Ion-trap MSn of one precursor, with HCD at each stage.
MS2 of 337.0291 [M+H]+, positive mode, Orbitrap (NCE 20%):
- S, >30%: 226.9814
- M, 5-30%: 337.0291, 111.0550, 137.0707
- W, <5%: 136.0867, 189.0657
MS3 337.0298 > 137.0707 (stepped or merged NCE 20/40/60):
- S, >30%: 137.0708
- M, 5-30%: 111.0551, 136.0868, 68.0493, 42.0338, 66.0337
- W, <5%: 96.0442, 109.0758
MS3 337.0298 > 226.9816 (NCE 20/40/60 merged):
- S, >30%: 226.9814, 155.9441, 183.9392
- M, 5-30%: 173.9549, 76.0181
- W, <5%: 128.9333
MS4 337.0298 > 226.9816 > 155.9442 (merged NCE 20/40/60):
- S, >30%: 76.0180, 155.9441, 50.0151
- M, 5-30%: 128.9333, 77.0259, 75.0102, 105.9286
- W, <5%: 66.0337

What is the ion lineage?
C13H14BrN4O2+ -(C6H5BrN2O)-> C7H9N2O+
C13H14BrN4O2+ -(C5H6N2O)-> C8H8BrN2O+ -(C3H5NO)-> C5H3BrN+
Anyone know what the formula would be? C13H13BrN4O2. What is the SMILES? Cc1ccc(=O)n(CCNC(=O)c2cncc(Br)c2)n1.
